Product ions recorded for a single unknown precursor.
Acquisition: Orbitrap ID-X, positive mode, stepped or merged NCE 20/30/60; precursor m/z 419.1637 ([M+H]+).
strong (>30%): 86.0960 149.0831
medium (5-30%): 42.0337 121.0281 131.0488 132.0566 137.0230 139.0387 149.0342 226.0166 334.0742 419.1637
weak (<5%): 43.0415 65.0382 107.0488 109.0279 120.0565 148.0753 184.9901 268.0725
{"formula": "C21H26N2O5S", "smiles": "COc1ccccc1C(CNS(=O)(=O)c1ccc2c(c1)OCO2)N1CCCCC1"}
